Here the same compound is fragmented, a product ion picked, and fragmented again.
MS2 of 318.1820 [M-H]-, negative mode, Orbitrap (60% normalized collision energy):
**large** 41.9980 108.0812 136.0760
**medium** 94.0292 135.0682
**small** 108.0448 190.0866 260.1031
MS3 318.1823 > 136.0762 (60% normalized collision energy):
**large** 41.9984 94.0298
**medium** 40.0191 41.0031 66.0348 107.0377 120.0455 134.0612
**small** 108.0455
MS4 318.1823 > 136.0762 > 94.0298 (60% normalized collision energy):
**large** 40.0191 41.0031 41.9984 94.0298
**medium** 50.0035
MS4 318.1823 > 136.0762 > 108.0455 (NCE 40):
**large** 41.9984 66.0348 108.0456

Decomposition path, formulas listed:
C17H24N3O3- -(C9H14N2O2)-> C8H10NO- -(C3H6)-> C5H4NO-
C17H24N3O3- -(C9H14N2O2)-> C8H10NO- -(C2H4)-> C6H6NO-
{"formula": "C17H25N3O3", "smiles": "CC(C)CC1C(=O)NCCN1C(=O)c1cc(C(C)C)[nH]c(=O)c1", "name": "4-[2-hydroxy-6-(propan-2-yl)pyridine-4-carbonyl]-3-(2-methylpropyl)piperazin-2-one"}
